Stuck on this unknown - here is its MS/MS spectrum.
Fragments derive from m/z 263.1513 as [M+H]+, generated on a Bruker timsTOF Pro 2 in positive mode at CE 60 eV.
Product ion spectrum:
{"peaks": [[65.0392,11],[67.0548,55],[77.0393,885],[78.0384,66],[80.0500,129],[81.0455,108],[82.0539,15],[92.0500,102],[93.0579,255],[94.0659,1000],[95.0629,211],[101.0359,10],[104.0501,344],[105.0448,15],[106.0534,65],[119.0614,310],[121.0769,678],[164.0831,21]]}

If [M+H]+ is correct, the neutral compound is 263.1513 - 1.0073 = 262.1440 Da.
10 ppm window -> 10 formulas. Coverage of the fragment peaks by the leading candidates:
C10H19FN4O3 -0.4 ppm, 36%
C11H23N2O3P -2.3 ppm, 41%
C13H18N4O2 +4.0 ppm, 93%
C8H19ClN8 +7.3 ppm, 36%
C8H16F2N8 -9.8 ppm, 77%
Peak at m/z 164.0831: consistent with C8H10N3O+ from C13H18N4O2, impossible for C8H16F2N8.
The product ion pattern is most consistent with C13H18N4O2 (mass error +4.0 ppm, RDBE 7).
Key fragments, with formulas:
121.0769 C7H9N2+, loss of C6H10N2O2
119.0614 C7H7N2+, loss of C6H12N2O2
104.0501 C7H6N+, loss of C6H13N3O2
95.0629 C5H7N2+, loss of C8H12N2O2
94.0659 C6H8N+, loss of C7H11N3O2
93.0579 C6H7N+, loss of C7H12N3O2
92.0500 C6H6N+, loss of C7H13N3O2
81.0455 C4H5N2+, loss of C9H14N2O2
80.0500 C5H6N+, loss of C8H13N3O2
Parts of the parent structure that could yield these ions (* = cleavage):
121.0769 *C1CCc2[nH]cnc2C1
119.0614 *C1CCc2[nH]cnc2C1
What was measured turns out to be O=C1CN(CCC)C(=O)N1C1CCc2[nH]cnc2C1, i.e. C13H18N4O2.
